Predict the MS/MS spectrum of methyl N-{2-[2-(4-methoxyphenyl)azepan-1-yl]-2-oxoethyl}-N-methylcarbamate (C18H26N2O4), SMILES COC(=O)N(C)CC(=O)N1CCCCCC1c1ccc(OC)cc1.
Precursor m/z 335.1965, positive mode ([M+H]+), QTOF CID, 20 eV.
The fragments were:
big peaks (> 30 %): 102.055, 130.050. mid-size peaks (5–30 %): 121.065, 335.197. small peaks (≤ 5 %): 206.154, 259.180, 303.170.
CCS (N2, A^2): 178.3
